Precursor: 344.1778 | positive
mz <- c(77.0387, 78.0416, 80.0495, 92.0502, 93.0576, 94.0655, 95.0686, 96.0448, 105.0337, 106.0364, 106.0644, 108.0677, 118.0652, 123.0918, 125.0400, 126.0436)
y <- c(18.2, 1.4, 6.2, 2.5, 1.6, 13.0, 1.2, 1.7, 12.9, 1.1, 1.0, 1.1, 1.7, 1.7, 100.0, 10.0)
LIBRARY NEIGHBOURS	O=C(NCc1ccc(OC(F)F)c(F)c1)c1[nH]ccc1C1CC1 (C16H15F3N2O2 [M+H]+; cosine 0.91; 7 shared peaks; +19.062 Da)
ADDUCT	[M+H]+
FORMULA	C19H22FN3O2
DIAGNOSTIC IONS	77.0387 = phenyl
RDBE	10
SMILES	CCOc1ccc(CNC2CC(=O)N(C)C2c2cccnc2)cc1F
NAME	(4R,5S)-4-{[(4-ethoxy-3-fluorophenyl)methyl]amino}-1-methyl-5-(pyridin-3-yl)pyrrolidin-2-one
INSTRUMENT	Bruker timsTOF Pro 2
COLLISION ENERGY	60 eV
CCS	177.6
